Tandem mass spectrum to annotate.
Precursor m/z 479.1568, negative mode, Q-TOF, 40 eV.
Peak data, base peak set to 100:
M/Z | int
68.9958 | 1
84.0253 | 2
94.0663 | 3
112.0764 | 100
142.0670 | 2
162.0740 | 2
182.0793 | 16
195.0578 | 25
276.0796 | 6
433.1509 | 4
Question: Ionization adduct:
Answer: [M+HCOO]-
Question: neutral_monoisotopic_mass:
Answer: 434.1584
Question: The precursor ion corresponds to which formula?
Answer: C21H27ClF3N2O5-
Question: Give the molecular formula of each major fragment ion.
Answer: 433.1509 C20H25ClF3N2O3-; 276.0796 C15H15ClNO2-; 182.0793 C7H11F3NO-; 112.0764 C6H10NO-
Question: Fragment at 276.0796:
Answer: C15H15ClNO2-
Question: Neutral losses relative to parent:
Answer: CH2O2 (formic acid from the adduct) to 433.1509
Question: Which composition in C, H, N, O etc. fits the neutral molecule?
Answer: C20H26ClF3N2O3
Question: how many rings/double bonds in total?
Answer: 7
Question: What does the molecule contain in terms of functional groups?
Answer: urea, benzene ring, morpholine, trifluoromethyl, aryl chloride
Question: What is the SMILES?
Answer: C1(CNC(=O)N2CC(C(F)(F)F)OC(C)(C)C2)(c2cccc(Cl)c2)CCOCC1
Question: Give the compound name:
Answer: N-{[4-(3-chlorophenyl)oxan-4-yl]methyl}-2,2-dimethyl-6-(trifluoromethyl)morpholine-4-carboxamide
